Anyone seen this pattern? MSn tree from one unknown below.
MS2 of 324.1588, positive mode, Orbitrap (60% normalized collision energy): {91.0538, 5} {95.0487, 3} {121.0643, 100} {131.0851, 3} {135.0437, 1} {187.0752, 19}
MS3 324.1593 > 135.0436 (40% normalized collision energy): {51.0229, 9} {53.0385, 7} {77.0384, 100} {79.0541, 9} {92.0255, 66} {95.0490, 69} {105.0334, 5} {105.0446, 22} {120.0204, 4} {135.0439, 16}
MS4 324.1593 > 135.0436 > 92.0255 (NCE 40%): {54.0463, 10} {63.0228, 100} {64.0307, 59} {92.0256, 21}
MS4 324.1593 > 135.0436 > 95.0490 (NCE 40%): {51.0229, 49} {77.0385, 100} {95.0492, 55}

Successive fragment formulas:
C20H22NO3+ -(C12H15NO)-> C8H7O2+ -(C2H3O)-> C6H4O+
C20H22NO3+ -(C12H15NO)-> C8H7O2+ -(C2O)-> C6H7O+
Question: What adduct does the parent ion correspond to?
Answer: [M+H]+
Question: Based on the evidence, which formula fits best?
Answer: C20H21NO3
Question: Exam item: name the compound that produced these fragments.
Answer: N-(4-methoxybenzyl)-3,6,7-trimethyl-1-benzofuran-2-carboxamide
Question: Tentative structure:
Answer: COc1ccc(CNC(=O)c2oc3c(C)c(C)ccc3c2C)cc1
